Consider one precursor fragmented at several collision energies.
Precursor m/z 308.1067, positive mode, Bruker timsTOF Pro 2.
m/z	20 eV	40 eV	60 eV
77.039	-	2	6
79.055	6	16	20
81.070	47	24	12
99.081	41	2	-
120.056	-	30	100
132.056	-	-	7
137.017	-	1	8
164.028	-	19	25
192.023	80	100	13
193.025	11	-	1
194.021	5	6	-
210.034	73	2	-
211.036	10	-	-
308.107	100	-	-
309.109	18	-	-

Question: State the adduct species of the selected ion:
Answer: [M+H]+
Question: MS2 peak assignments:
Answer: 210.034 C8H8N3O2S+; 192.023 C8H6N3OS+; 164.028 C7H6N3S+; 99.081 C6H11O+; 81.070 C6H9+; 79.055 C6H7+
Question: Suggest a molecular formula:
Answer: C14H17N3O3S
Question: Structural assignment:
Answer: Cn1cc(-c2nc(C(=O)OCC3CCCOC3)cs2)cn1
Question: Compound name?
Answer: (oxan-3-yl)methyl 2-(1-methyl-1H-pyrazol-4-yl)-1,3-thiazole-4-carboxylate
